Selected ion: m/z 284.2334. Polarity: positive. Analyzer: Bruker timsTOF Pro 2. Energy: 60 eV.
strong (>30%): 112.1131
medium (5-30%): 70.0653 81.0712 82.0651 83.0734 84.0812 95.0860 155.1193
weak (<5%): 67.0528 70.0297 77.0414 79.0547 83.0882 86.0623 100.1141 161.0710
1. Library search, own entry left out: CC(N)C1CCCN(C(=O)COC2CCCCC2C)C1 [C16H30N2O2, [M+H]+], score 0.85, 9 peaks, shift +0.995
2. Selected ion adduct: [M+H]+
3. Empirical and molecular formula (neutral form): C15H29N3O2
4. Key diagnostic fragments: 84.0812 = tetrahydropyridinium (piperidine type)
5. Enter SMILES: CC(C)(C)NC(=O)NC(C)C1CCCN(C(=O)CC)C1
6. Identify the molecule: 3-tert-butyl-1-[1-(1-propanoylpiperidin-3-yl)ethyl]urea
